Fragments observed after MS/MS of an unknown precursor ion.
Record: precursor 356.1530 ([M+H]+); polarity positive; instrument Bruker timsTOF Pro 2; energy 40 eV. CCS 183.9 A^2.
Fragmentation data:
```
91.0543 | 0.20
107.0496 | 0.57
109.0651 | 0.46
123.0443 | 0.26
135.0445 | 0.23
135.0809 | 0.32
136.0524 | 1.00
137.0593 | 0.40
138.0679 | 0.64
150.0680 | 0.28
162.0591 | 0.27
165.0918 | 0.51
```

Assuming [M+H]+, subtracting the adduct gives 356.1530 - 1.0073 = 355.1457 Da for the neutral.
Entry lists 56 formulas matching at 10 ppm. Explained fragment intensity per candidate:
C15H19F2N5O3 +0.4 ppm, 100%
C17H25NO5S +1.1 ppm, 100%
C19H22N3O2P +2.1 ppm, 100%
The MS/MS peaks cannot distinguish C17H25NO5S from C15H19F2N5O3. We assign C17H25NO5S (+1.1 ppm error, RDBE 6).
Fragment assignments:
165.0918 C10H13O2+, loss of C7H13NO3S
150.0680 C9H10O2+, loss of C8H16NO3S
138.0679 C8H10O2+, loss of C9H16NO3S
136.0524 C8H8O2+, loss of C9H18NO3S
135.0809 C9H11O+, loss of C8H15NO4S
109.0651 C7H9O+, loss of C10H17NO4S
107.0496 C7H7O+, loss of C10H19NO4S
Structure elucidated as c1(C)ccc(OC(C)C(=O)N(CC)C2CCS(=O)(=O)C2)c(OC)c1; its formula is C17H25NO5S.
Positional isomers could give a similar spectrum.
